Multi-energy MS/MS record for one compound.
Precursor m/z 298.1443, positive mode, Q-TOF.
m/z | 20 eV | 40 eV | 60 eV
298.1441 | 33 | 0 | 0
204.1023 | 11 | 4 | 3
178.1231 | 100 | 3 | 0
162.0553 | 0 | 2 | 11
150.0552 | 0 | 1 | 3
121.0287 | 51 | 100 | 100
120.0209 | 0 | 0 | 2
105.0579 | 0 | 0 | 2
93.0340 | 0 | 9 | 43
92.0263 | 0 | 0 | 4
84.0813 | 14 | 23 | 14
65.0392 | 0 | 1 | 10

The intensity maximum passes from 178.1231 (C11H16NO+) at low energy to 121.0287 (C7H5O2+) at high energy.
ADDUCT	[M+H]+
FORMULA	C18H19NO3
SMILES	O=C(c1ccccc1O)N1CCC(Oc2ccccc2)CC1
